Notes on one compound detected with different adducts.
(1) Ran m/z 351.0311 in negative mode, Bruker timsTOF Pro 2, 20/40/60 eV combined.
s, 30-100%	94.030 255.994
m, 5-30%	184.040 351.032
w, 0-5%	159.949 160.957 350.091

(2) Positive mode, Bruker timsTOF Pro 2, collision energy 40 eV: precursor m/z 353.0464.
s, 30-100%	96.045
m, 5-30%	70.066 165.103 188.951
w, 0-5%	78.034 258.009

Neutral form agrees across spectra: 352.0384 from 351.0311 as [M-H]-; 352.0391 from 353.0464 as [M+H]+.
Q: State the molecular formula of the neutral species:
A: C16H14Cl2N2O3
Q: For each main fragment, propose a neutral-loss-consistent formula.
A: from the [M-H]- precursor, 255.994 C11H8Cl2NO2-; 184.040 C11H6NO2-; 160.957 C6H3Cl2O-; 94.030 C5H4NO-
Q: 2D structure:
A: O=C(c1c(O)cc(Cl)cc1Cl)N1CCC(Oc2cccnc2)C1
Q: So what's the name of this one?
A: 3,5-dichloro-2-[3-(pyridin-3-yloxy)pyrrolidine-1-carbonyl]phenol
